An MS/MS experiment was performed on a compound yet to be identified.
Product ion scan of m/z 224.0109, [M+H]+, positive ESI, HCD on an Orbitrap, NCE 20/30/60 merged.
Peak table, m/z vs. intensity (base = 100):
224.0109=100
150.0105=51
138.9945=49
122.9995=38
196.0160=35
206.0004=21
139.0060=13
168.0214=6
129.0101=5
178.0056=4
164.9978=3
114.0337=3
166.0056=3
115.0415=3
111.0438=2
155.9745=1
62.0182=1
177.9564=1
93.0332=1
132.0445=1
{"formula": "C10H6ClNO3", "groups": "carboxylic acid, benzene ring, aryl chloride", "smiles": "O=C(O)c1ncoc1-c1ccccc1Cl"}
